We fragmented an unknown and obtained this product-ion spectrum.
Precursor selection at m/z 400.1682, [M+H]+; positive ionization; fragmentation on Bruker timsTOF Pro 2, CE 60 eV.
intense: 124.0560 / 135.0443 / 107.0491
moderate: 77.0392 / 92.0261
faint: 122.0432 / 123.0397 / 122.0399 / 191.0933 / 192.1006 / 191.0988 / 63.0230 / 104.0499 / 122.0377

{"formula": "C21H22FN3O4", "groups": "amide, lactam, methoxy, benzene ring, aryl fluoride", "smiles": "COc1cccc(C(=O)NCC(=O)N(C)C2CCN(c3ccccc3F)C2=O)c1"}
